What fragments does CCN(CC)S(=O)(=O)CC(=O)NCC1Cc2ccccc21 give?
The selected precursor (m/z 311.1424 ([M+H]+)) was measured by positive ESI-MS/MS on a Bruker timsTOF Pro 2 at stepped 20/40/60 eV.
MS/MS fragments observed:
- 311.1430 7 <C15H23N2O3S+>
- 238.0530 5 <C11H12NO3S+>
- 181.9903 4
- 180.9881 4
- 178.0537 17 <C6H12NO3S+>
- 136.0431 6 <C4H10NO2S+>
- 134.0970 7 <C9H12N+>
- 117.0703 100 <C9H9+>
- 115.0547 42 <C9H7+>
- 91.0548 37 <C7H7+>
- 74.0971 5 <C4H12N+>
